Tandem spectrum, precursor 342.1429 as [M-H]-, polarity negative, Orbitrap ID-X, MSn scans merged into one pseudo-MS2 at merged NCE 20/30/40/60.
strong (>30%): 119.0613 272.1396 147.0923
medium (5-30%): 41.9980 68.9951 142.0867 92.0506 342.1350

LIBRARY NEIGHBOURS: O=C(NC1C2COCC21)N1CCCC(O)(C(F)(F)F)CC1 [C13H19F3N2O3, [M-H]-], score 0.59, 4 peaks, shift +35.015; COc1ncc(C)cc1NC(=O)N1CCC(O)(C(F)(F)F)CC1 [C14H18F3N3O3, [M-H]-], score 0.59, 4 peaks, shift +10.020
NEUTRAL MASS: 343.1508
FORMULA: C16H20F3N3O2
PRECURSOR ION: C16H19F3N3O2-
FRAGMENTS: 272.1396 C15H18N3O2-; 147.0923 C9H11N2-; 119.0613 C7H7N2-; 92.0506 C6H6N-; 68.9951 CF3-; 41.9980 CNO-
SMILES: O=C(Nc1ccc(C2CCC2)cn1)N1CCC(O)(C(F)(F)F)CC1
NAME: N-(5-cyclobutylpyridin-2-yl)-4-hydroxy-4-(trifluoromethyl)piperidine-1-carboxamide
